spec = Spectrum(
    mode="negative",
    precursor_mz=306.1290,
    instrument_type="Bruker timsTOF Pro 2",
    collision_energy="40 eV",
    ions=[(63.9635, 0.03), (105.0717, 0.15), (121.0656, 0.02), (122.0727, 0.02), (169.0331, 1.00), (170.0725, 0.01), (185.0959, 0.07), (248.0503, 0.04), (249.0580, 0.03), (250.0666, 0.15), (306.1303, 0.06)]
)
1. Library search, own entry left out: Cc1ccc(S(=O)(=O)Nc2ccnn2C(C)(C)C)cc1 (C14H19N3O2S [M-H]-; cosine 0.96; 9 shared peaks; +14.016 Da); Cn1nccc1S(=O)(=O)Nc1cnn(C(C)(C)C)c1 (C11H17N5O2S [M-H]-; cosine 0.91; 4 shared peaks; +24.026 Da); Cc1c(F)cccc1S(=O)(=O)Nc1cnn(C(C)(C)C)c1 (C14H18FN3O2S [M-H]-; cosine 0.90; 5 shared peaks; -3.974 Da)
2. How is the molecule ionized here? [M-H]-
3. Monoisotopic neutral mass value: 307.1354
4. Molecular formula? C15H21N3O2S
5. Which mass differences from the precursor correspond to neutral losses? C4H8 (butene) to 250.0666
6. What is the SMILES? CCc1ccc(S(=O)(=O)Nc2ccnn2C(C)(C)C)cc1
